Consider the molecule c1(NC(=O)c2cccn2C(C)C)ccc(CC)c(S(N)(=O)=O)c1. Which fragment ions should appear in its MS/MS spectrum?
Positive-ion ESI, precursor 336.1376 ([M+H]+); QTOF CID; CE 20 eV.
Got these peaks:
136.077 100 C8H10NO+
110.097 81 C7H12N+
255.149 47 C16H19N2O+
336.138 25 C16H22N3O3S+
120.081 20 C8H10N+
294.091 12 C13H16N3O3S+
213.102 8 C13H13N2O+
68.050 5 C4H6N+
277.064 3 C13H13N2O3S+
94.029 3 C5H4NO+
